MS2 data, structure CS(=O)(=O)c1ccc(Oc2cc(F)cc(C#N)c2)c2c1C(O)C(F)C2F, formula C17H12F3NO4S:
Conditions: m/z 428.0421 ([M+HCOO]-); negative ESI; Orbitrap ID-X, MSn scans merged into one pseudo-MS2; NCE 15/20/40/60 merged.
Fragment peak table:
major: 136.020
moderate: 44.998; 89.003; 116.014; 344.039
minor: 88.019; 223.006; 362.029
